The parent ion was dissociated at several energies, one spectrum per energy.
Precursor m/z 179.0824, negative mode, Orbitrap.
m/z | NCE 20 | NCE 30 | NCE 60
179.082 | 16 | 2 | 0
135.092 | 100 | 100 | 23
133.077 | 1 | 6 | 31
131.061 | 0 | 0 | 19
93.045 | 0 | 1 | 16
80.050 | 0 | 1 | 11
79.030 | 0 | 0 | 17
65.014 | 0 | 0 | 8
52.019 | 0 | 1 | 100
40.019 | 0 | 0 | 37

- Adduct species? [M-H]-
- Annotated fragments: 135.092 C8H11N2-; 133.077 C8H9N2-; 131.061 C8H7N2-; 93.045 C5H5N2-; 79.030 C4H3N2-
- Write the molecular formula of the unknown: C9H12N2O2
- 2D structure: CC1CCc2[nH]nc(C(=O)O)c2C1
